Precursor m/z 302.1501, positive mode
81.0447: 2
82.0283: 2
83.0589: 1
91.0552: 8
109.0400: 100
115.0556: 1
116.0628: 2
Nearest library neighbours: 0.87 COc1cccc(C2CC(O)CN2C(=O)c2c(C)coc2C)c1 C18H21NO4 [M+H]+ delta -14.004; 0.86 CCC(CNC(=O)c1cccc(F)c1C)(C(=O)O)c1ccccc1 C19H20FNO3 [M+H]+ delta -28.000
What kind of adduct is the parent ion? [M+H]+
Q: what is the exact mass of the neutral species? 301.1426
Which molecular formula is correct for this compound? C16H19N3O3
Resolved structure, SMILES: C(CC)(CNC(=O)c1cnn(C)c1)(C(=O)O)c1ccccc1
Instrument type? Bruker timsTOF Pro 2
CE: 60 eV
Collision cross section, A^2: 248.8
